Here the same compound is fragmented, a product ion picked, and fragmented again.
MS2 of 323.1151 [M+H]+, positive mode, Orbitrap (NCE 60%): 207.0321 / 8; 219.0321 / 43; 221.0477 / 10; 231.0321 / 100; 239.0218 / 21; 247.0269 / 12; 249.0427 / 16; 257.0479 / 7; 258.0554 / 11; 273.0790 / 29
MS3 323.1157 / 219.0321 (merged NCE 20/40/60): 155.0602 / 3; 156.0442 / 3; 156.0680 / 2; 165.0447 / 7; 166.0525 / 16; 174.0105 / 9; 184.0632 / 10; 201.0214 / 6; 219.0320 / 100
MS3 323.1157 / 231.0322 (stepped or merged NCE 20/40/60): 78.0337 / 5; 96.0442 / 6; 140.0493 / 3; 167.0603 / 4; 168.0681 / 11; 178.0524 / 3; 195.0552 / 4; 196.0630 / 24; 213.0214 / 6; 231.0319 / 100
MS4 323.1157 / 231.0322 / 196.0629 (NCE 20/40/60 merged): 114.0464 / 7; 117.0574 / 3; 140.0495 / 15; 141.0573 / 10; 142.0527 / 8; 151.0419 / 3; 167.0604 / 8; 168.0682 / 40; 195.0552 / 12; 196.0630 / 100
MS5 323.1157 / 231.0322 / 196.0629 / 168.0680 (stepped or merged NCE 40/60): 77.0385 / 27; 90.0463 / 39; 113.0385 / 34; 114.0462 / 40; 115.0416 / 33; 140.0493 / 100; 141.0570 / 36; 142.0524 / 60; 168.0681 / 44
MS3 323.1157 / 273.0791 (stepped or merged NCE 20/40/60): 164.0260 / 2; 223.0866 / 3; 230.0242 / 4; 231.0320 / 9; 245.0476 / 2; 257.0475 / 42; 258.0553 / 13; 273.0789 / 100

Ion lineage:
C16H20ClN2O3+, minus C5H12O2 gives C11H8ClN2O+
C16H20ClN2O3+, minus C4H12O2 gives C12H8ClN2O+, minus Cl gives C12H8N2O+, minus CO gives C11H8N2+
C16H20ClN2O3+, minus CH6O2 gives C15H14ClN2O+
Neutral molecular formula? C16H19ClN2O3. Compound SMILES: COC(=O)c1c(NCCC(C)C)c2cccc(Cl)c2[nH]c1=O. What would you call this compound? METHYL 8-CHLORO-4-[(3-METHYLBUTYL)AMINO]-2-OXO-1,2-DIHYDROQUINOLINE-3-CARBOXYLATE.
